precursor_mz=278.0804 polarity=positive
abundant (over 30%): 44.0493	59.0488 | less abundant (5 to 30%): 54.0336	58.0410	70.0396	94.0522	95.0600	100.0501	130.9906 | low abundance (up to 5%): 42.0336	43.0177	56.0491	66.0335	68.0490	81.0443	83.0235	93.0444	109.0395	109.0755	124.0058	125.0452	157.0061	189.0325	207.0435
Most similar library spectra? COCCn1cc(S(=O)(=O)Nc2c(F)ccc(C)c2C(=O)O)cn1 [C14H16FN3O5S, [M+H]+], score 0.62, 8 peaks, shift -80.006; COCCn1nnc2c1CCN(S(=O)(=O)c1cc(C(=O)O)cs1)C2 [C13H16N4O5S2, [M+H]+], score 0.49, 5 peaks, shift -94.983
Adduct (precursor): [M+H]+
Candidate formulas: C9H15N3O5S (-0.4 ppm), C8H17ClFNO6 (+1.0 ppm), C9H13ClFN5O2 (-3.8 ppm); 17 CHNOPSFCl formulas within 5 ppm
Anyone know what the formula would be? C9H15N3O5S
Q: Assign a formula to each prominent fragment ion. 189.0325 C6H9N2O3S+; 130.9906 C3H3N2O2S+; 124.0058 C2H6NO3S+; 95.0600 C5H7N2+; 94.0522 C5H6N2+; 59.0488 C3H7O+; 54.0336 C3H4N+; 44.0493 C2H6N+
Proposed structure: COCCn1cc(S(=O)(=O)N(C)CC(=O)O)cn1
MS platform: Orbitrap ID-X
Collision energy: NCE 60%
